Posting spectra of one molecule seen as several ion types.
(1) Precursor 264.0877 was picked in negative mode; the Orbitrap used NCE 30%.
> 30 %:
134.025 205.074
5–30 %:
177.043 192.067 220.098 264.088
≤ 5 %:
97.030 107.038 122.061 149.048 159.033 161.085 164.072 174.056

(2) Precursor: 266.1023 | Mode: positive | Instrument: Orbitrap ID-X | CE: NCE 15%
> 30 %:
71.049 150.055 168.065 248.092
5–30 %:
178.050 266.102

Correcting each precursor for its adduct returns 265.0950 from 264.0877 as [M-H]-, 265.0950 from 266.1023 as [M+H]+.
Formula: C13H15NO5
Fragments: from the [M+H]+ precursor, 248.092 C13H14NO4+, 178.050 C9H8NO3+, 168.065 C8H10NO3+, 150.055 C8H8NO2+, 71.049 C4H7O+
Name: 5-methoxy-2-[(2S)-oxolane-2-amido]benzoic acid
Smiles: COc1ccc(NC(=O)C2CCCO2)c(C(=O)O)c1
